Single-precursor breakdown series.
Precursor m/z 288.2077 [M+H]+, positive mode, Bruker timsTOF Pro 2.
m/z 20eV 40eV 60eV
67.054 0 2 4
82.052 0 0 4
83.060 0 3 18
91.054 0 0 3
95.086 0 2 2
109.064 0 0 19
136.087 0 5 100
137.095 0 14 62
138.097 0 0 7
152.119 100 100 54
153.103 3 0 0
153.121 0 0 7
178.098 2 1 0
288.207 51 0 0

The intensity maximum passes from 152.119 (C8H14N3+) at low energy to 136.087 (C7H10N3+) at high energy.
FRAGMENTS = 152.119 C8H14N3+; 137.095 C9H13O+; 136.087 C7H10N3+; 109.064 C7H9O+
FORMULA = C17H25N3O
SMILES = Cc1cc(NC(=O)CC(C2CC2)C2CC2)nc(C(C)C)n1
